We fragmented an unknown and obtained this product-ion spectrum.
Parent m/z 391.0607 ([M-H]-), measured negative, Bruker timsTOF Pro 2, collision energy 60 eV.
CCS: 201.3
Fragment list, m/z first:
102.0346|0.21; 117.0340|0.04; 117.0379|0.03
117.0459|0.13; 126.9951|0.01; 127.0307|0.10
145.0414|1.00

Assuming [M-H]-, what neutral mass results? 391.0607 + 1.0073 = 392.0680 Da.
Filtering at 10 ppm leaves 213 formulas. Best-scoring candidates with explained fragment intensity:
C15H10F2N6O5 -0.2 ppm, 100%
C17H16N2O7S +0.4 ppm, 100%
C20H13ClN4O3 +0.9 ppm, 98%
NOTE: C20H13ClN4O3 and C15H10F2N6O5 tie on coverage -> reporting C20H13ClN4O3 (+0.9 ppm, RDBE 16)
Given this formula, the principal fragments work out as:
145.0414 C8H5N2O-, loss of C12H7ClN2O2
127.0307 C8H3N2-, loss of C12H9ClN2O3
117.0459 C7H5N2-, loss of C13H7ClN2O3
Observed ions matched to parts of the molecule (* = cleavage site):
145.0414 *c1n[nH]c(=O)c2ccccc12
With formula C20H13ClN4O3, the structure that explains the spectrum is O=C(Nc1ccc(Oc2ccc(Cl)cc2)nc1)c1n[nH]c(=O)c2ccccc12.
